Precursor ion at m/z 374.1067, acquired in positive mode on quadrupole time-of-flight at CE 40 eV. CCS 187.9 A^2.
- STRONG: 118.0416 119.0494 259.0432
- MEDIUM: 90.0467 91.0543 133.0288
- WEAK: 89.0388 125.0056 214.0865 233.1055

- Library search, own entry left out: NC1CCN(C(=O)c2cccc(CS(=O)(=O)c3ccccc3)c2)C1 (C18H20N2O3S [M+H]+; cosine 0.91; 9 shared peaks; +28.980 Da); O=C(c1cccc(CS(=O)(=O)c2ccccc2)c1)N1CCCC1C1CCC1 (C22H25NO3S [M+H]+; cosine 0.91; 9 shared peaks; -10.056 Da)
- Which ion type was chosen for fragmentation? [M+H]+
- What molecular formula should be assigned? C19H19NO5S
- Give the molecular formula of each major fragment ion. 259.0432 C14H11O3S+; 119.0494 C8H7O+; 118.0416 C8H6O+
- Are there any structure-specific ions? 91.0543 = benzyl/tropylium
- Write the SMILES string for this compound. c1cccc(S(=O)(=O)Cc2cccc(C(=O)N3CCC(C(=O)O)C3)c2)c1
- Compound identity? 1-{3-[(benzenesulfonyl)methyl]benzoyl}pyrrolidine-3-carboxylic acid
